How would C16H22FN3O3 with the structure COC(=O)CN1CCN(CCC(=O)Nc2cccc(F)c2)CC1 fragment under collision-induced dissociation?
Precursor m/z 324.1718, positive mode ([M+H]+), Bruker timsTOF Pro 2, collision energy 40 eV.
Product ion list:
peak_mz = [171.113, 156.090, 128.071, 112.100, 111.092, 98.084, 97.077, 83.061];
y = [21, 7, 5, 7, 15, 100, 5, 4];
